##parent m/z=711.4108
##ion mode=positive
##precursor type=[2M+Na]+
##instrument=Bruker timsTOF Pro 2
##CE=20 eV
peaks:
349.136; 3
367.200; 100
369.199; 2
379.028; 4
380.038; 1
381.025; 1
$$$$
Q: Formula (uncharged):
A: C20H28N2O3
Q: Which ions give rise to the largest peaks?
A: 367.200 C20H28N2NaO3+
